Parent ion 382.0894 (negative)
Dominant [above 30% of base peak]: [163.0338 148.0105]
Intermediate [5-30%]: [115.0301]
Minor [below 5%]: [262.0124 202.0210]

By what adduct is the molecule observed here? [M+HCOO]-. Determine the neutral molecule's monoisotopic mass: 337.0919. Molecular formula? C15H19N3O2S2. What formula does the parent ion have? C16H20N3O4S2-. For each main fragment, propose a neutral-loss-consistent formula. 163.0338 C8H7N2S-, 148.0105 C7H4N2S-. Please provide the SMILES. Cn1cc(C(=O)NCC2(S(C)=O)CCC2)c(-c2cccs2)n1. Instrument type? Bruker timsTOF Pro 2. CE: 60 eV. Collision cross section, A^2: 191.9.
